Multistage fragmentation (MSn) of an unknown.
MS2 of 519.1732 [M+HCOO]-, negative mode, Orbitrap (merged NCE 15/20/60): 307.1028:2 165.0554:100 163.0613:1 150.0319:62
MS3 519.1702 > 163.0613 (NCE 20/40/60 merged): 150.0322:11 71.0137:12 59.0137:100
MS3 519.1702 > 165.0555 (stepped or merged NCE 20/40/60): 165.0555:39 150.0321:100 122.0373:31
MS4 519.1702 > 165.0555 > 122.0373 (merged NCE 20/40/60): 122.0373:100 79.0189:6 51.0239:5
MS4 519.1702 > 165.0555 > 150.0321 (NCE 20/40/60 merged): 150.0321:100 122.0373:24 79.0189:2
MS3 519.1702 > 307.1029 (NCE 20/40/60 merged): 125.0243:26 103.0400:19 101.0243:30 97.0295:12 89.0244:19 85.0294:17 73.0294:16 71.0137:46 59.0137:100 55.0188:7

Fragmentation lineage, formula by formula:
C22H31O14- -(C16H20O9)-> C6H11O5-
C22H31O14- -(C13H22O11)-> C9H9O3- -(C2H3O)-> C7H6O2-
C22H31O14- -(C13H22O11)-> C9H9O3- -(CH3)-> C8H6O3-
C22H31O14- -(C10H12O5)-> C12H19O9-
{"formula": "C21H30O12", "smiles": "COc1cc(C(C)=O)ccc1OC1OC(COC2OC(C)C(O)C(O)C2O)C(O)C(O)C1O"}
